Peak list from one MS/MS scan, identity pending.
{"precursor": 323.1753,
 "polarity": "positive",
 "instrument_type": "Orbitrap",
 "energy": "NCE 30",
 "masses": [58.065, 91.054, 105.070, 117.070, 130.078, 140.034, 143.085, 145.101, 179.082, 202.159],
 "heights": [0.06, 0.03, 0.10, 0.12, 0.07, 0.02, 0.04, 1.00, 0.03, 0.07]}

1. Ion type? [M+H]+
2. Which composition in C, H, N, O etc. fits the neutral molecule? C20H22N2O2
3. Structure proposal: c1(C2CC(N(C(=O)c3ncccc3O)C3CC3)C2)ccccc1C
